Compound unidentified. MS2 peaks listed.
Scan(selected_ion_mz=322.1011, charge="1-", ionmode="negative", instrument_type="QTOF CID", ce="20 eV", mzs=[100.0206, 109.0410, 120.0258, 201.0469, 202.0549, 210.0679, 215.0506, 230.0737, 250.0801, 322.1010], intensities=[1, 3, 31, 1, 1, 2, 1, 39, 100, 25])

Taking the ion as [M-H]-, the neutral mass is 322.1011 + 1.0073 = 323.1084 Da.
formula_candidates=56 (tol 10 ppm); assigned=C15H15F2N3O3; error=+0.7 ppm; rdbe=9
The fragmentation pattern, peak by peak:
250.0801 C12H10F2N3O-, loss of C3H4O2
230.0737 C12H9FN3O-, loss of C3H5FO2
120.0258 C7H3FN-, loss of C8H11FN2O3
109.0410 C5H5N2O-, loss of C10H9F2NO2
Which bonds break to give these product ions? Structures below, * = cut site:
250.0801 *N(Cc1cccc(F)c1F)C(=O)c1cnn(C)c1
109.0410 *C(=O)c1cnn(C)c1
Result: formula C15H15F2N3O3, SMILES Cn1cc(C(=O)N(CCC(=O)O)Cc2cccc(F)c2F)cn1
